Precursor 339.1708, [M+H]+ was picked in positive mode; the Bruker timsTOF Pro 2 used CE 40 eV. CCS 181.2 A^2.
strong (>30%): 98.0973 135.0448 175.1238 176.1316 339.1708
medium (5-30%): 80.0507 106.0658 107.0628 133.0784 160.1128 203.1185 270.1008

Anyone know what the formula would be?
C20H22N2O3
Structure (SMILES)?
C(=O)(Cc1ccc2c(c1)OCO2)N1CCCCCC1c1ccncc1
